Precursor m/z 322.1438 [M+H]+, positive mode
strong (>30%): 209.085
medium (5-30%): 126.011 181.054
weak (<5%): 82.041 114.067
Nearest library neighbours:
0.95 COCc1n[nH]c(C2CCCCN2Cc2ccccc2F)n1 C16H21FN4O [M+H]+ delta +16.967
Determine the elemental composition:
C15H20ClN5O
Major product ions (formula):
209.085 C11H14ClN2+, 181.054 C9H10ClN2+, 126.011 C6H5ClN+
Groups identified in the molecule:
methoxy; tertiary amine; pyridine; piperidine; aryl chloride
Write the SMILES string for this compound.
C1CCC(c2nc(COC)n[nH]2)N(Cc2ccncc2Cl)C1
Which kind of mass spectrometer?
Bruker timsTOF Pro 2
Energy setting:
40 eV
CCS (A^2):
171.7
